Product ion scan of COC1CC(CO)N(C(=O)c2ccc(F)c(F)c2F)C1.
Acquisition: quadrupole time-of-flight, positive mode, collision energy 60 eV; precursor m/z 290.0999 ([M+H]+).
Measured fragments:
- w (0-5%): 129.0153 145.0268
- s (30-100%): 81.0138 131.0110 159.0099
